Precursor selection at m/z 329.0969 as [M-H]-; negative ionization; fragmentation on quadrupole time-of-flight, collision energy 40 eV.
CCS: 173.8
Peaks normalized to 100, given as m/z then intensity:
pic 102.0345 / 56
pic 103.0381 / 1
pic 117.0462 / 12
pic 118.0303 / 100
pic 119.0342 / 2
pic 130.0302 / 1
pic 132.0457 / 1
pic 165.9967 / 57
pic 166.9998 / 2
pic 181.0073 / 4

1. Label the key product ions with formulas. 181.0073 C7H5N2O2S-, 165.9967 C7H4NO2S-, 102.0345 C7H4N-
2. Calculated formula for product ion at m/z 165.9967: C7H4NO2S-
3. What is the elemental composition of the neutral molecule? C17H18N2O3S
4. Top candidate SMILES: CC(c1ccccc1)C(CO)NS(=O)(=O)c1ccc(C#N)cc1
